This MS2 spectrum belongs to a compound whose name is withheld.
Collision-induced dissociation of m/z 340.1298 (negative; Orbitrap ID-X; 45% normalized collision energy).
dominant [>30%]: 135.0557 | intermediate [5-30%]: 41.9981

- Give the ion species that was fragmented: [M+HCOO]-
- Give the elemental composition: C17H17N3O2
- Report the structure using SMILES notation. NC(=O)c1ccc(NC(=O)N2CCc3ccccc3C2)cc1
